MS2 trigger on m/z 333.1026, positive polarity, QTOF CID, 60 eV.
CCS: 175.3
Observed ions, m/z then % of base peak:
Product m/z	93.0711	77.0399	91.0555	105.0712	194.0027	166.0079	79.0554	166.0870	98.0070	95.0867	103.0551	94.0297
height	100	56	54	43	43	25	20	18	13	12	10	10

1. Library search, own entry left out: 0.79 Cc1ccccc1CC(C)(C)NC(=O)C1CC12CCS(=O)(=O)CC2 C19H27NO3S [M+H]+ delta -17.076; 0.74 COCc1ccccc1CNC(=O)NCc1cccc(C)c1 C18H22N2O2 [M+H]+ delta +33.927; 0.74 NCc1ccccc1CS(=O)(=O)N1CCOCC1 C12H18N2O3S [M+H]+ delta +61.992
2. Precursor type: [M+H]+
3. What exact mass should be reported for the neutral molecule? 332.0943
4. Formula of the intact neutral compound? C15H16N4O3S
5. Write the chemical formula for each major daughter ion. 194.0027 C7H4N3O2S+; 105.0712 C8H9+; 93.0711 C7H9+; 91.0555 C7H7+; 77.0399 C6H5+
6. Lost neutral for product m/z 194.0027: C8H13NO
7. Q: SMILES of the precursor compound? O=C(Nc1nnc(-c2ccco2)s1)N1CC2CC3CC2C1C3O
